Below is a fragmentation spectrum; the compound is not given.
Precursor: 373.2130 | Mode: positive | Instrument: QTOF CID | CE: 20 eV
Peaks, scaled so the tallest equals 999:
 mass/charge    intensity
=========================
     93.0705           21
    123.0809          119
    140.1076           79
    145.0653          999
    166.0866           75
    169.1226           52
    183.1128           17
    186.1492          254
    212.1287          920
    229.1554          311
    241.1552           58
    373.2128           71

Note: [M+H]+ assumed; M = 373.2130 - 1.0073 = 372.2057 Da.
Even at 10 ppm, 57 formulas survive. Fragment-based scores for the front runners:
C21H28N2O4 +2.2 ppm, 100%
C19H30F2N2OS +2.8 ppm, 86%
C15H29N6O3P +5.0 ppm, 100%
C14H25FN8O3 +6.3 ppm, 100%
Equal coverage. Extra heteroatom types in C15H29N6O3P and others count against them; C21H28N2O4 stands (+2.2 ppm, RDBE 9).
Assign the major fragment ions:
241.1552 C12H21N2O3+, loss of C9H8O
229.1554 C11H21N2O3+, loss of C10H8O
212.1287 C11H18NO3+, loss of C10H11NO
186.1492 C10H20NO2+, loss of C11H9NO2
169.1226 C10H17O2+, loss of C11H12N2O2
166.0866 C9H12NO2+, loss of C12H17NO2
145.0653 C10H9O+, loss of C11H20N2O3
140.1076 C8H14NO+, loss of C13H15NO3
123.0809 C8H11O+, loss of C13H18N2O3
Assign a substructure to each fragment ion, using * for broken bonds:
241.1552 *CNC(=O)NC1CC(OCC)C12CCOCC2
229.1554 *NC(=O)NC1CC(OCC)C12CCOCC2
212.1287 *C(=O)NC1CC(OCC)C12CCOCC2
186.1492 *NC1CC(OCC)C12CCOCC2
So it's CCOC1CC(NC(=O)NCc2c(C)oc3ccccc23)C12CCOCC2, which fits C21H28N2O4.
